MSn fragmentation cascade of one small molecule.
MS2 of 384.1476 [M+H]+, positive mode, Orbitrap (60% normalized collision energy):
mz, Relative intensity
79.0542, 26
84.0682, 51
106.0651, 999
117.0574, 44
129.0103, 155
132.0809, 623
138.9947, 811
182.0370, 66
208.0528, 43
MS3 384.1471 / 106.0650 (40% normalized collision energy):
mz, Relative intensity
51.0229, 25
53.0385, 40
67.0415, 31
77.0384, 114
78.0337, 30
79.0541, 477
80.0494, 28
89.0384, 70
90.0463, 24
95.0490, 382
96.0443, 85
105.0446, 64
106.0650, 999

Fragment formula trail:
C21H23ClN3O2+, minus C14H15ClN2O2 gives C7H8N+
- Formula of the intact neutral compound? C21H22ClN3O2
- Output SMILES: O=C1Nc2ccccc2CCC1N1CCN(C(=O)c2cccc(Cl)c2)CC1
- Identify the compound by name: 3-[4-(3-chlorobenzoyl)piperazin-1-yl]-2,3,4,5-tetrahydro-1H-1-benzazepin-2-one
